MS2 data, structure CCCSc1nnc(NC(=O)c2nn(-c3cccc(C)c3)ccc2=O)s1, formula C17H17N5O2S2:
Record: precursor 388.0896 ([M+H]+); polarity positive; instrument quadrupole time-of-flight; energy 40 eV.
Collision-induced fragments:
mz:213.0669 ab:15; mz:185.0718 ab:100;
mz:142.0533 ab:11; mz:130.0658 ab:5
CCS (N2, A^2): 197.1
